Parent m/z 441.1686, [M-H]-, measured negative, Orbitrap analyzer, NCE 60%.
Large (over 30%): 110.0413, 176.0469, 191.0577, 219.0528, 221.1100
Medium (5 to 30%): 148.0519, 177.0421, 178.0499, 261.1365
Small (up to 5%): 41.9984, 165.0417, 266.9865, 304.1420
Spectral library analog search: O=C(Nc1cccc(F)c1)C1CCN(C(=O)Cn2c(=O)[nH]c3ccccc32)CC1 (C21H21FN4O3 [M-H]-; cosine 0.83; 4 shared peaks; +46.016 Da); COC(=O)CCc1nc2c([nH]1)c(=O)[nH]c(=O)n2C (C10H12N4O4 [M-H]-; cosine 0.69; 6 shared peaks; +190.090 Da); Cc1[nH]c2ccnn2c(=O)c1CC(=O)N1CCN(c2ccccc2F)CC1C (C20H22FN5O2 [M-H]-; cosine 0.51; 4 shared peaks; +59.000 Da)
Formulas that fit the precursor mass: C21H23FN6O4 (-1.4 ppm), C16H23F5N6O3 (+1.6 ppm), C17H32Cl2N4O5 (+2.0 ppm), C26H28F2O2S (-4.4 ppm), C10H26ClF3N10O4 (-4.6 ppm); 102 CHNOPSFCl formulas within 5 ppm
Elemental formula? C21H23FN6O4
Count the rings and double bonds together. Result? 13
Please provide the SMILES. Cn1c(=O)[nH]c(=O)c2[nH]c(CCC(=O)N3CCC(C(=O)Nc4cccc(F)c4)CC3)nc21
